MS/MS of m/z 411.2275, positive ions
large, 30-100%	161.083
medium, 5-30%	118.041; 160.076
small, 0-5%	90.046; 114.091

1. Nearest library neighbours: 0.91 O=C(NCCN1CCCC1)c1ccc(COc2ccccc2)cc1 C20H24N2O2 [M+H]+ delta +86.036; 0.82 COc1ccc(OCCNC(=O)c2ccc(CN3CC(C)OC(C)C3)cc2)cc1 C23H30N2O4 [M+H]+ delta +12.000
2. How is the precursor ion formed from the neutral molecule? [M+H]+
3. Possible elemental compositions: C22H32F2N2OS (-0.3 ppm), C24H30N2O4 (-0.8 ppm), C14H32Cl2N10 (+3.4 ppm), C23H33F2O2P (+3.9 ppm); 40 CHNOPSFCl formulas within 5 ppm
4. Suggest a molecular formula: C24H30N2O4
5. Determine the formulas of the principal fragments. 161.083 C10H11NO+, 160.076 C10H10NO+, 118.041 C8H6O+
6. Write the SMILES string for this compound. C(=O)(NCCN1CCOCC1)c1ccc(COc2cccc3c2OC(C)(C)C3)cc1
7. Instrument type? Orbitrap ID-X
8. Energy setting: NCE 60%
